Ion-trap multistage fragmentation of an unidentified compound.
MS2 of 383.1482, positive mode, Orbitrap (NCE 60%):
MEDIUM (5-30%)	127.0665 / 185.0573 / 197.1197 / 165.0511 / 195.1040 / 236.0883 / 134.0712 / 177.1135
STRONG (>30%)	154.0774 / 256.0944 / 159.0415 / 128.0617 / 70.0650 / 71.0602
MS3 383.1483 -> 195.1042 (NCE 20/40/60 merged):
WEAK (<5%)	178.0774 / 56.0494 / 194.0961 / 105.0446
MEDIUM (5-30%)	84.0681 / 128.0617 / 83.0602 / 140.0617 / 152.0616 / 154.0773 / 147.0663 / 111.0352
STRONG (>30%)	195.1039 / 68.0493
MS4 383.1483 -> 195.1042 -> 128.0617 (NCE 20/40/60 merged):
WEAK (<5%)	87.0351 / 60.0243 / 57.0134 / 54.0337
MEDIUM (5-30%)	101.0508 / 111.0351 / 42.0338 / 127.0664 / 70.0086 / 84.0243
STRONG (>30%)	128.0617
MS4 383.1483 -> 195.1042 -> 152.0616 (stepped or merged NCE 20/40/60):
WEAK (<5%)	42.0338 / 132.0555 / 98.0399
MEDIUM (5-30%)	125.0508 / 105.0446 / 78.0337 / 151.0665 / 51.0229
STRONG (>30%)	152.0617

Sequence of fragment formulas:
C18H19F4N4O+ -(C9H7F3O)-> C9H12FN4+ -(C4H5N)-> C5H7FN3+
C18H19F4N4O+ -(C9H7F3O)-> C9H12FN4+ -(C2H5N)-> C7H7FN3+
{"adduct": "[M+H]+", "formula": "C18H18F4N4O", "smiles": "Cc1ncnc(N2CCN(C(=O)Cc3cccc(C(F)(F)F)c3)CC2)c1F", "name": "1-[4-(5-fluoro-6-methylpyrimidin-4-yl)piperazin-1-yl]-2-[3-(trifluoromethyl)phenyl]ethan-1-one"}
